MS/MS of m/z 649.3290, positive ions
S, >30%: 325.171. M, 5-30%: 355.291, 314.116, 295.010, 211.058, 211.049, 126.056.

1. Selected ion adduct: [2M+H]+
2. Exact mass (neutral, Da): 324.1605
3. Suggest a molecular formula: C17H25ClN2O2
4. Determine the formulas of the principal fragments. 126.056 C6H8NO2+
5. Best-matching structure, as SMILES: CNCC1CCN(C(=O)CCCOc2ccc(Cl)c(C)c2)C1
6. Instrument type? Bruker timsTOF Pro 2
7. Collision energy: 20/40/60 eV combined
8. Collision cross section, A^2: 291.7
